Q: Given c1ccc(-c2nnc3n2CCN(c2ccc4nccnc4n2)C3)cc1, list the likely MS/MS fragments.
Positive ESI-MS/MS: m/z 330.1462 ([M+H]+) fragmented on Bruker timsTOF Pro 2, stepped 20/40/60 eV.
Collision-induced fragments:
#m/z, intensité
77.0393, 6
103.0548, 3
104.0501, 54
130.0406, 14
146.0717, 20
147.0683, 8
158.0715, 24
171.0669, 5
173.0827, 100
184.0862, 5
185.0828, 5
330.1471, 95
